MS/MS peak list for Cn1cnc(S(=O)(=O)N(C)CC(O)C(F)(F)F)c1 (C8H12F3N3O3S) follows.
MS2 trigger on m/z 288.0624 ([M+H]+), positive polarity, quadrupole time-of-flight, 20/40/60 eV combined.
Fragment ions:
81.045;8|101.018;2|126.053;6 C4H7F3N+|142.048;4 C4H7F3NO+|145.007;63 C4H5N2O2S+|163.018;28|288.064;100 C8H13F3N3O3S+
CCS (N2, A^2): 152.0
